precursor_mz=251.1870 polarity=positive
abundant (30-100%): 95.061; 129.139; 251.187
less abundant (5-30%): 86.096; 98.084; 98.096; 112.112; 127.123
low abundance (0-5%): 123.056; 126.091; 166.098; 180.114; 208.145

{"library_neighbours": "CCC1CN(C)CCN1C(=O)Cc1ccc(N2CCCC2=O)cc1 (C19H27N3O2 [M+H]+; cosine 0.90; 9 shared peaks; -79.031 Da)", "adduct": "[M+H]+", "neutral_mass": "250.1794", "formula": "C13H22N4O", "fragments": "129.139 C7H17N2+; 127.123 C7H15N2+; 98.096 C6H12N+; 95.061 C5H7N2+; 86.096 C5H12N+", "groups": "amide, tertiary amine, piperazine, pyrazole", "smiles": "n1(C)cc(CC(=O)N2CCN(C)CC2CC)cn1", "name": "1-(2-ethyl-4-methylpiperazin-1-yl)-2-(1-methyl-1H-pyrazol-4-yl)ethan-1-one", "instrument": "Bruker timsTOF Pro 2", "collision_energy": "stepped 20/40/60 eV", "ccs": "153.5"}
